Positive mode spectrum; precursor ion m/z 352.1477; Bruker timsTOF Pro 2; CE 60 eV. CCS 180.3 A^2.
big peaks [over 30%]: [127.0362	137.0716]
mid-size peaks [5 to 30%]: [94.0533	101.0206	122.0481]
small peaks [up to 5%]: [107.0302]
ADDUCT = [M+H]+
FORMULA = C17H19F2N3O3
SMILES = c1cc(F)c(F)c(CN(CCC(=O)O)C(=O)c2cc(C(C)C)[nH]n2)c1
